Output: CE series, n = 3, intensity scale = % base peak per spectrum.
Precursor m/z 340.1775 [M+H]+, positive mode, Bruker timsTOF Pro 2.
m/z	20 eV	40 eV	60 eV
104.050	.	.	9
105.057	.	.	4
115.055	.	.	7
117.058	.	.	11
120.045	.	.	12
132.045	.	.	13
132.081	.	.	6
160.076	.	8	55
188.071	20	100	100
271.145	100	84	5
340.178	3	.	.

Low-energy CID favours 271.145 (C16H19N2O2+), whereas high-energy CID favours 188.071 (C11H10NO2+).
Fragments: 271.145 C16H19N2O2+; 188.071 C11H10NO2+; 160.076 C10H10NO+; 132.045 C8H6NO+; 120.045 C7H6NO+; 117.058 C8H7N+
Formula: C18H21N5O2
Smiles: O=C1CCCN1c1ccc(C(=O)N2CCCC2Cn2ccnn2)cc1
